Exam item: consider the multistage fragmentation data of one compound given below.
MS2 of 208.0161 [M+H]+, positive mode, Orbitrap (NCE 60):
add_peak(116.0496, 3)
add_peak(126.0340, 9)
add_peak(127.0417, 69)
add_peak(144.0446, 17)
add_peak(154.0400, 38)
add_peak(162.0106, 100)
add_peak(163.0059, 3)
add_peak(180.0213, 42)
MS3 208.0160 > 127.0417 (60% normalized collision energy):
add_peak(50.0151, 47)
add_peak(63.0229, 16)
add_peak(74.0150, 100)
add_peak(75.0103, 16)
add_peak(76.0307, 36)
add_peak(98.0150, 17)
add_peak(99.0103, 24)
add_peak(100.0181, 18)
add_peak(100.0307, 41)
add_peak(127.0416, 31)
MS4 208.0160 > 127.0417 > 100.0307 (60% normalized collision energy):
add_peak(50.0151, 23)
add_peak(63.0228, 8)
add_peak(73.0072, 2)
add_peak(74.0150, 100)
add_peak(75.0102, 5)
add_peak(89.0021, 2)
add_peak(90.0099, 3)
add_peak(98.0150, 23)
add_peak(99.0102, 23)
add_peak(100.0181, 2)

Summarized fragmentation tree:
C10H7ClNO2+ -(CH2ClO2)-> C9H5N+ -(CHN)-> C8H4+
Chemical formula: C10H6ClNO2
Elucidated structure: O=C(O)c1nc2ccccc2cc1Cl
